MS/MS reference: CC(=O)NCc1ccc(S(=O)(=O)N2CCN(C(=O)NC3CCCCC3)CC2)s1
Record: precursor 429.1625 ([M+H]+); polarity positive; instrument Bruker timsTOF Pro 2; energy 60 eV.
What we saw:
78.0342   4 = C5H4N+; 83.0603   25 = C4H7N2+; 84.0679   16 = C4H8N2+; 85.0106   3 = C4H5S+; 85.0760   35 = C4H9N2+; 97.0108   100 = C5H5S+; 99.0066   6; 112.0218   34 = C5H6NS+
128.0170   6; 138.0375   3 = C7H8NS+; 149.0387   4; 179.0643   2; 181.0799   14
Ion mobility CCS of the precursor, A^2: 193.5
